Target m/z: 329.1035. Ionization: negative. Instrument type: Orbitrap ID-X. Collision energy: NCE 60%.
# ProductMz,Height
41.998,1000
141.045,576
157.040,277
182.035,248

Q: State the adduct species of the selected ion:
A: [M-H]-
Q: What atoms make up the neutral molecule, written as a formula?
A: C19H14N4O2
Q: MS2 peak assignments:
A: 182.035 C10H4N3O-
Q: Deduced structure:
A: c1(-c2noc(-c3cccc4[nH]ccc34)n2)ccc2oc(CC)nc2c1
